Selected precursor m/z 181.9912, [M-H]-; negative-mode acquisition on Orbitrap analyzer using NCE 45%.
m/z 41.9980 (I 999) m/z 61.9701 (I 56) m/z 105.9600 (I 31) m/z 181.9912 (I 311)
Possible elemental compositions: C5H7F2NS2 (-1.8 ppm), C7H5NO3S (-2.9 ppm), C4H3F2NO5 (+3.0 ppm)
Determine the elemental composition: C7H5NO3S
Diagnostic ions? 41.9980 = cyanate
Class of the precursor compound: Organoheterocyclic compounds > Benzothiazoles
Which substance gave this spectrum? saccharin
Please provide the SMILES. O=C1NS(=O)(=O)c2ccccc21
